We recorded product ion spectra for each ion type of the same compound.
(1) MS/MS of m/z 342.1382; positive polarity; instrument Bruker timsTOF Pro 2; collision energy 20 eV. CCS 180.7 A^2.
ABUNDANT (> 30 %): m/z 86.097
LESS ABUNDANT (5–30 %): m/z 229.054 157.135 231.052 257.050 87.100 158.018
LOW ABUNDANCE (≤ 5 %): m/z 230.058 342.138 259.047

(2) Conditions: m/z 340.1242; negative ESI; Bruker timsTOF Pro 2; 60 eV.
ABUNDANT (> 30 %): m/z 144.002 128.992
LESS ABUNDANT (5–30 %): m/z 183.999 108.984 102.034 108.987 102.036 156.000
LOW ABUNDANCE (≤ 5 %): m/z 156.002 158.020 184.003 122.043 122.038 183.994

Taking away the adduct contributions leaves 341.1309 from 342.1382 as [M+H]+; 341.1315 from 340.1242 as [M-H]-.
{"formula": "C16H21ClFN3O2", "fragments": "from the [M-H]- precursor, 183.999 C8H4ClFNO-, 144.002 C6H4ClFN-, 128.992 C6H3ClF-, 108.984 C6H2Cl-, 102.034 C7H4N-", "name": "2-[(4-chloro-3-fluorophenyl)amino]-N-[1-oxo-1-(piperidin-1-yl)propan-2-yl]acetamide", "smiles": "CC(NC(=O)CNc1ccc(Cl)c(F)c1)C(=O)N1CCCCC1"}
